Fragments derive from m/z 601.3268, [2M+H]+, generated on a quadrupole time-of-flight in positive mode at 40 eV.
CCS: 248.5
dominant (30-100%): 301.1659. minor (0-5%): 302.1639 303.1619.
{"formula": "C16H20N4O2", "precursor_ion": "C32H41N8O4+"}
